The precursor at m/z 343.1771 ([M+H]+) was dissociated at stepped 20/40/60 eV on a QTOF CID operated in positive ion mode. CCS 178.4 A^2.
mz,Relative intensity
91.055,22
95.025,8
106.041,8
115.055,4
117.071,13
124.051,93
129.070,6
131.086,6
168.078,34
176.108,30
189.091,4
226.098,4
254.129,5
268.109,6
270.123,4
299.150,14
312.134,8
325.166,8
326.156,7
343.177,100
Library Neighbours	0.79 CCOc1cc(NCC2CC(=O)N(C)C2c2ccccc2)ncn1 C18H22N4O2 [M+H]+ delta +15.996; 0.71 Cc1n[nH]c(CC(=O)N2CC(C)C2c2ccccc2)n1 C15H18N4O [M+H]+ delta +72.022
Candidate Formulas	C15H23FN4O4 (-1.5 ppm), C18H22N4O3 (+1.8 ppm), C16H24F2N4S (+2.5 ppm), C15H29ClF2N2S (-2.9 ppm), C11H27N4O6P (+8.8 ppm); 48 CHNOPSFCl formulas within 10 ppm
Formula	C18H22N4O3
Smiles	CN1C(=O)CC(CNc2cncc(OCCO)n2)C1c1ccccc1
